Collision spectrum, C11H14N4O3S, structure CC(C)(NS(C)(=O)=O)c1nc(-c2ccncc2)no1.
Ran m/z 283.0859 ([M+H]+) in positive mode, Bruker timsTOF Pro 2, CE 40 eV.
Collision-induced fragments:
above 30% of base peak: 105.0456 / 121.0406 / 148.0514. 5-30%: 189.0801. below 5%: 136.0435 / 283.0873 / 120.0568 / 119.0483 / 188.0826.
CCS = 168.3
